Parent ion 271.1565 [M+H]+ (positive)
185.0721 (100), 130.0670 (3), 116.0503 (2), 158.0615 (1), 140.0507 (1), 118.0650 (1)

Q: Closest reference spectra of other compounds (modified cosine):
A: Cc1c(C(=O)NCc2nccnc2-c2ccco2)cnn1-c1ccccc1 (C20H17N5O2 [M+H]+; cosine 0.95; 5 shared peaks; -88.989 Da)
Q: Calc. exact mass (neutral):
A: 270.1481
Q: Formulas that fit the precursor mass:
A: C12H19FN4O2 (+0.1 ppm), C7H20ClFN8 (+3.2 ppm), C15H18N4O (+4.3 ppm); 14 CHNOPSFCl formulas within 10 ppm
Q: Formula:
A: C15H18N4O
Q: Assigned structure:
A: Cn1ncc(C(=O)N2CCNCC2)c1-c1ccccc1
Q: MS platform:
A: Bruker timsTOF Pro 2
Q: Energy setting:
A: 40 eV
